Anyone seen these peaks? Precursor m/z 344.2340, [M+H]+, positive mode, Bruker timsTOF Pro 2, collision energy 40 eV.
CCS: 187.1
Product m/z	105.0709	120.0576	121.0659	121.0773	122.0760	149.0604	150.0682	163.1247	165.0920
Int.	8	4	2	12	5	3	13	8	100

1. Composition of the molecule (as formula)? C20H29N3O2
2. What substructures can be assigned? methoxy; secondary amine; benzene ring; pyrazole
3. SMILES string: COc1ccc(CNC2CCCc3cnn(C(C)C)c32)c(C)c1OC
4. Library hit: N-[(3,4-dimethoxy-2-methylphenyl)methyl]-1-(propan-2-yl)-4,5,6,7-tetrahydro-1H-indazol-7-amine
